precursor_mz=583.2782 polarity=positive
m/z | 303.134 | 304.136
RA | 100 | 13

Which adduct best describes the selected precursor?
[2M+Na]+
If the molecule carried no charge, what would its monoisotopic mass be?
280.1436
What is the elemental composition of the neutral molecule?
C15H16N6
Which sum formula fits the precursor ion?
C30H32N12Na+
Peak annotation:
303.134 C15H16N6Na+
Which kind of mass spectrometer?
Bruker timsTOF Pro 2
Collision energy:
20 eV
CCS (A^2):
292.1
